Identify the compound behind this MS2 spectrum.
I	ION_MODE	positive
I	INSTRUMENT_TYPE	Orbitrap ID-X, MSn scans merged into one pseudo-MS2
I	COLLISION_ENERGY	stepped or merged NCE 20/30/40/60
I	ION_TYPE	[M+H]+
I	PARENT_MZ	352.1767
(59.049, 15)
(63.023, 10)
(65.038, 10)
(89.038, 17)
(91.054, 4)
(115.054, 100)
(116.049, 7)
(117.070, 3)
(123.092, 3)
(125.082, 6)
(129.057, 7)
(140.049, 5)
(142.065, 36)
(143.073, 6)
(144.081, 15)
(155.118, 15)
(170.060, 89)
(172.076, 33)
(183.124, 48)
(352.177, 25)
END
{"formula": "C19H21N5O2", "smiles": "COCCn1nnc2c1CCN(C(=O)c1cnc3ccccc3c1C)C2"}
